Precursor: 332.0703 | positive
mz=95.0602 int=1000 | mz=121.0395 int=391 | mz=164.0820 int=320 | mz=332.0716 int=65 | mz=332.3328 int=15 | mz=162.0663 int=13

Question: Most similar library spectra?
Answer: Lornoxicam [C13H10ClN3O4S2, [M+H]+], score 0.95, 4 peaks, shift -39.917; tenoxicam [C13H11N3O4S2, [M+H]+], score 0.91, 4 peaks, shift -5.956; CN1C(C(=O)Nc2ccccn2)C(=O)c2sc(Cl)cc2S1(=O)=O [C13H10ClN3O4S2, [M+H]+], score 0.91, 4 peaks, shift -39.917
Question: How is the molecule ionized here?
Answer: [M+H]+
Question: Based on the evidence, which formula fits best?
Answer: C15H13N3O4S
Question: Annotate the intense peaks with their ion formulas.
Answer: 164.0820 C8H10N3O+; 121.0395 C6H5N2O+; 95.0602 C5H7N2+
Question: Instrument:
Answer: Orbitrap ID-X
Question: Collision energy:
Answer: 20% (normalized)
